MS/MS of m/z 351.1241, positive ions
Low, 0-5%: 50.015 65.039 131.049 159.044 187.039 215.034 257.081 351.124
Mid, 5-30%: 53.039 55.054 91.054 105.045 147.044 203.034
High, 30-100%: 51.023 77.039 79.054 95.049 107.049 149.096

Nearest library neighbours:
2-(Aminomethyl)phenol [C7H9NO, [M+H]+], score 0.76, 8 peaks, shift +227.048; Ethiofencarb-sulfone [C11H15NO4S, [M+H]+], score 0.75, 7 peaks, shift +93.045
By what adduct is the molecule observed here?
[M+H]+
Neutral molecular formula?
C21H18O5
MS2 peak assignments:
149.096 C10H13O+, 107.049 C7H7O+, 95.049 C6H7O+, 77.039 C6H5+, 51.023 C4H3+
Which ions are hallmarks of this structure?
77.039 = phenyl
Please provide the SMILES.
O=c1ccc2c(OCCCCOc3ccccc3)c3ccoc3cc2o1
What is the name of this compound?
5-(4-Phenoxybutoxy)psoralen
Instrument:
Orbitrap ID-X, MSn scans merged into one pseudo-MS2
Collision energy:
merged NCE 20/30/40/60
